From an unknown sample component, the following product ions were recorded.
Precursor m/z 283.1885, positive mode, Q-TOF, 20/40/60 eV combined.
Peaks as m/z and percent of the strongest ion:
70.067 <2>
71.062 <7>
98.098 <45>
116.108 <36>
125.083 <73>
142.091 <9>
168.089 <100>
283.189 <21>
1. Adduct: [M+H]+
2. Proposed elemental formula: C12H22N6O2
3. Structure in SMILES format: CN(C)c1nnc(CNC(=O)N2CCCC(C)(O)C2)[nH]1
